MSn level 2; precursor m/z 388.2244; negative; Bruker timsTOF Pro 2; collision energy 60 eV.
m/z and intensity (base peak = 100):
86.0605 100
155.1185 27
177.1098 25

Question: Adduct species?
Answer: [M+HCOO]-
Question: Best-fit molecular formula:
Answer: C20H29N3O2
Question: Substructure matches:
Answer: amide, urea, benzene ring, piperazine
Question: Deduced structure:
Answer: c1cccc(C2(C)CC(NC(=O)N3CCN(C(=O)C(C)C)CC3)C2)c1
